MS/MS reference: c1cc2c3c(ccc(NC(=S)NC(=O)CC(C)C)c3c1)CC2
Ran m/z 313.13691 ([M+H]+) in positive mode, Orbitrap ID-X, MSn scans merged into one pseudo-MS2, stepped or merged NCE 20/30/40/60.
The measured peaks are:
(41.03854, 6) (43.01780, 4) (43.05420, 9) (57.06969, 15) (59.99015, 4) (60.04422, 8) (85.06458, 4) (102.09111, 61) (152.06193, 20) (153.06972, 33) (154.07746, 64) (169.08854, 6) (170.09632, 54) (212.05282, 23) (229.07944, 100) (313.13668, 13)
